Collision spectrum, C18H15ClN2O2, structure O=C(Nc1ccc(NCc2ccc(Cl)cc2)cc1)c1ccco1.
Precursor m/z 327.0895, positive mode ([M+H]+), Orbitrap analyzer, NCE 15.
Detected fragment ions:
327.0890  100.0% "C18H16ClN2O2+"
202.0736  61.9% "C11H10N2O2+"
125.0152  40.7% "C7H6Cl+"
215.0816  4.9% "C12H11N2O2+"
231.0685  4.1% "C13H12ClN2+"
193.0414  3.9%
107.0604  3.1% "C6H7N2+"
216.0575  2.0% "C13H11ClN+"
